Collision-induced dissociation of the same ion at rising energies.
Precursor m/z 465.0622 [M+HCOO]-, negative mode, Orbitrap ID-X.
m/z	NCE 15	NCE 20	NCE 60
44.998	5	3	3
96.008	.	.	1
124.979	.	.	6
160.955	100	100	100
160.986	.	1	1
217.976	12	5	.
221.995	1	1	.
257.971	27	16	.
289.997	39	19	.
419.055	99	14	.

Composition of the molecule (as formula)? C20H18Cl2N2O4
Inferred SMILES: c1cccc2c(CC(NC(=O)COc3ccc(Cl)cc3Cl)C(=O)OC)c[nH]c12
